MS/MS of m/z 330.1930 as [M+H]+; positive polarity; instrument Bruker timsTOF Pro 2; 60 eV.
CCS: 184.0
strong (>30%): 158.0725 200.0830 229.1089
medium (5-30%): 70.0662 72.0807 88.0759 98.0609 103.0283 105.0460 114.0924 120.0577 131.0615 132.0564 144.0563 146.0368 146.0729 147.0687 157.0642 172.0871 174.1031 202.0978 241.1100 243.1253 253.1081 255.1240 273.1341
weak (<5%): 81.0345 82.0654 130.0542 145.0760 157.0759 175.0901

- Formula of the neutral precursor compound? C17H23N5O2
- Note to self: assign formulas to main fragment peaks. 255.1240 C14H15N4O+; 241.1100 C13H13N4O+; 229.1089 C12H13N4O+; 200.0830 C11H10N3O+; 158.0725 C9H8N3+
- SMILES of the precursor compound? Cc1nc(-c2ccc(NCC3CN(C)CCO3)nc2)[nH]c(=O)c1C
